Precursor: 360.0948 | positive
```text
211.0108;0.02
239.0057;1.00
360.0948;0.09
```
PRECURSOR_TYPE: [M+H]+
Which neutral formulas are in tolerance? C15H16ClF6N (-0.1 ppm), C16H17N5OS2 (+0.2 ppm), C17H23Cl2NOS (-0.6 ppm), C13H18FN5O2S2 (-3.0 ppm); 55 CHNOPSFCl formulas within 5 ppm
From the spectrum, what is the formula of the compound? C16H17N5OS2
Assign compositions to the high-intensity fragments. 239.0057 C8H7N4OS2+
SMILES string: CSc1nc(N)nc(SCC(=O)Nc2c(C)cccc2C)c1C#N
What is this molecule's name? 2-{[2-amino-5-cyano-6-(methylsulfanyl)-4-pyrimidinyl]sulfanyl}-N-(2,6-dimethylphenyl)acetamide
Instrument: Orbitrap ID-X
Which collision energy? 15% (normalized)
